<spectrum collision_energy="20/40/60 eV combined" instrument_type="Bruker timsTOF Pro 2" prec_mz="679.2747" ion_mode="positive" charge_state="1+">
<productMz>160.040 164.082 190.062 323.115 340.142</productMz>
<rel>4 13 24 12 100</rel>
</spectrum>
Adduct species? [2M+H]+
Identify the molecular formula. C17H17N5O3
MS2 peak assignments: 340.142 C17H18N5O3+; 190.062 C9H8N3O2+; 164.082 C8H10N3O+
Identify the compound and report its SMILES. Cn1nc(-c2ccco2)cc1NC(=O)NCc1cccc(C(N)=O)c1
